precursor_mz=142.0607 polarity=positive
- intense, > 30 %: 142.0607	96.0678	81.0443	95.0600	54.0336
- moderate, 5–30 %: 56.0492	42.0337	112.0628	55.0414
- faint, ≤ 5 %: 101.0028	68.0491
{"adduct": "[M+H]+", "neutral_mass": "141.0538", "formula": "C5H7N3O2", "fragments": "96.0678 C5H8N2+; 95.0600 C5H7N2+; 81.0443 C4H5N2+", "smiles": "Cc1ncc([N+](=O)[O-])n1C", "name": "dimetridazole", "instrument": "Orbitrap ID-X", "collision_energy": "stepped or merged NCE 20/30/60"}
